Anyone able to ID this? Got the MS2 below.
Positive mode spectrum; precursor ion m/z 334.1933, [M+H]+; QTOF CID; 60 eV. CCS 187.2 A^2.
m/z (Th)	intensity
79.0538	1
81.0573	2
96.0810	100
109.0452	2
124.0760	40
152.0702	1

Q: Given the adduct [M+H]+, what is the neutral mass? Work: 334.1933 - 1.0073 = 333.1860 Da.
Elemental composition C18H24FN3O2 (+2.3 ppm, RDBE 8), picked from 28 formulas within 10 ppm.
Fragment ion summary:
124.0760 C7H10NO+, loss of C11H15FN2O
96.0810 C6H10N+, loss of C12H15FN2O2
Fragment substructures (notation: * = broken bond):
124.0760 *c1oc(CCC)nc1C
This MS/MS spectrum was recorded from CCCc1nc(C)c(C(=O)NCC(c2cccc(F)c2)N(C)C)o1, which has the formula C18H24FN3O2.
